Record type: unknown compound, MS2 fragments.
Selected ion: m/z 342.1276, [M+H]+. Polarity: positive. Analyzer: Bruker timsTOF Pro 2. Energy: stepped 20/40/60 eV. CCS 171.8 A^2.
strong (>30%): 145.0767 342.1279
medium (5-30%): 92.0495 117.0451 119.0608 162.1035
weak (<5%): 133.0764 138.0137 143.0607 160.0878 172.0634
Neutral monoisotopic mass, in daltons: 341.1198
Formula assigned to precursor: C18H20N3O2S+
What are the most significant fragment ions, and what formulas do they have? 162.1035 C9H12N3+; 160.0878 C9H10N3+; 145.0767 C9H9N2+; 119.0608 C7H7N2+; 117.0451 C7H5N2+
How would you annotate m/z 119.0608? C7H7N2+
Seeing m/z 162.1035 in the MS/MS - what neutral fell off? C9H8O2S
Suggest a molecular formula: C18H19N3O2S
RDBE: 11
Annotated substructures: amide; methoxy; thioether; benzene ring; pyridine; imidazole
SMILES: COc1cccc(SCC(=O)NCc2cn3c(C)cccc3n2)c1
